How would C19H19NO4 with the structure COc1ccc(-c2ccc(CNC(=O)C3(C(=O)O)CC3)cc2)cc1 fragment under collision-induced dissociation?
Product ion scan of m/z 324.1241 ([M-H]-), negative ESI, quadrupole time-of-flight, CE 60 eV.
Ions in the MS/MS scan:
#Peak m/z, norm. int.
168.0584, 7
194.0607, 11
196.0769, 100
Ion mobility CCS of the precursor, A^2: 205.3
